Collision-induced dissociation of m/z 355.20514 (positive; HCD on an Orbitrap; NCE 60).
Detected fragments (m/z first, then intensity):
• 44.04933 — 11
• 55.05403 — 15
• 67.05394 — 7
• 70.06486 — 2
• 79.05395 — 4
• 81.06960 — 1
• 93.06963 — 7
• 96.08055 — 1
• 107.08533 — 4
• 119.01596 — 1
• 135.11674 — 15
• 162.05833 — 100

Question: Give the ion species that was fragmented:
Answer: [M+H]+
Question: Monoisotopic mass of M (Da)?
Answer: 354.1977
Question: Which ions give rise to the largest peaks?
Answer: 162.05833 C6H12NO2S+; 135.11674 C10H15+; 67.05394 C5H7+; 55.05403 C4H7+; 44.04933 C2H6N+
Question: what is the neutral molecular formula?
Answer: C18H30N2O3S
Question: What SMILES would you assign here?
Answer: CN(CC(=O)N(C)C1C2CC3CC(C2)CC1C3)C1CCS(=O)(=O)C1
